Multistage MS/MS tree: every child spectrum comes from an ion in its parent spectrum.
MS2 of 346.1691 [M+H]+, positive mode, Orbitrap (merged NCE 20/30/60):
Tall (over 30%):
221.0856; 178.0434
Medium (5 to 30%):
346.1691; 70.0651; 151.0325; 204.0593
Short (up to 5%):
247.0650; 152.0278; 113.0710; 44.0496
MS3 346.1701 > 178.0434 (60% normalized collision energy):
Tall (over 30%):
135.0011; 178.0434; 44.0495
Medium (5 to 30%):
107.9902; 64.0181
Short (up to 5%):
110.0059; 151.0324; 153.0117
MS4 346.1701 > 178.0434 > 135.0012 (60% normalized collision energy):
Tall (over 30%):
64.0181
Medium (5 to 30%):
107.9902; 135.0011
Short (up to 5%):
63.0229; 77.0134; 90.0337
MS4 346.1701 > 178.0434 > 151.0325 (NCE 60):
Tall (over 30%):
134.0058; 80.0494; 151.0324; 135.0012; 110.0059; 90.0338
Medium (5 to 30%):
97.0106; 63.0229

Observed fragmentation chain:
C17H24N5OS+ -(C9H16N2O)-> C8H8N3S+ -(C2H5N)-> C6H3N2S+
C17H24N5OS+ -(C9H16N2O)-> C8H8N3S+ -(CHN)-> C7H7N2S+
1. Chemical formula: C17H23N5OS
2. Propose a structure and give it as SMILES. C1CCCC(NC(=O)N2CCN(c3ncnc4sccc34)CC2)C1
3. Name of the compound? N-cyclohexyl-4-{thieno[2,3-d]pyrimidin-4-yl}piperazine-1-carboxamide
